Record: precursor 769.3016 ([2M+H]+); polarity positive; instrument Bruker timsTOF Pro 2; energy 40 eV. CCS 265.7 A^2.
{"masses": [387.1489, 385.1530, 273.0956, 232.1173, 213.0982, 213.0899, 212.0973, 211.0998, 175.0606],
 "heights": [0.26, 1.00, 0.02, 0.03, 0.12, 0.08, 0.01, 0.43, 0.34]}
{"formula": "C19H21ClN6O", "smiles": "Cn1cc(-c2n[nH]cc2C(=O)N2CCCN(c3ccccc3Cl)CC2)cn1"}
